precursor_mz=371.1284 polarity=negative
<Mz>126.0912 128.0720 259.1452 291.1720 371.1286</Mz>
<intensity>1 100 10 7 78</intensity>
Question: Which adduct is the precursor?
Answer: [M-H]-
Question: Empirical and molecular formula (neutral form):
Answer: C16H24N2O6S
Question: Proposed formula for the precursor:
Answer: C16H23N2O6S-
Question: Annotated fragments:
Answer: 128.0720 C6H10NO2-
Question: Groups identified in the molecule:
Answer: carboxylic acid; methoxy; sulfonamide; benzene ring; piperidine
Question: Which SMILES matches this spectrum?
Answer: COCC(NS(=O)(=O)N1CCC(C(=O)O)CC1)c1cccc(OC)c1
Question: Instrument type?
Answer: Bruker timsTOF Pro 2
Question: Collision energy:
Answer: 20/40/60 eV combined
Question: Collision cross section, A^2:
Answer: 181.0
